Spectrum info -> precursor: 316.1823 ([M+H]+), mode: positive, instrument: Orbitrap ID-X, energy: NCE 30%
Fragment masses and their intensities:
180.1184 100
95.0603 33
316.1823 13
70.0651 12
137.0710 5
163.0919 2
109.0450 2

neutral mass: 315.1747
fragments: 180.1184 C11H15FN+; 95.0603 C5H7N2+; 70.0651 C4H8N+
diagnostic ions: 70.0651 = pyrrolinium (proline/pyrrolidine immonium)
formula: C18H22FN3O
groups: amide; benzene ring; pyrrolidine; pyrazole; aryl fluoride
smiles: C(=O)(CCc1cnn(C)c1)N1CCCC1Cc1cccc(F)c1
